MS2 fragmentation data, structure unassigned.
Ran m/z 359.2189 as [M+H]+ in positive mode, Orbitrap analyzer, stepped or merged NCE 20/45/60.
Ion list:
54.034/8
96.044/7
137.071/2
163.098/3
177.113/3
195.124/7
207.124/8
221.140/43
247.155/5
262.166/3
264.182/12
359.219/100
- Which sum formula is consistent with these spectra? C18H26N6O2
- 2D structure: Cc1nc(N2CCOCC2)cc(N2CCN(Cc3cnoc3C)CC2)n1
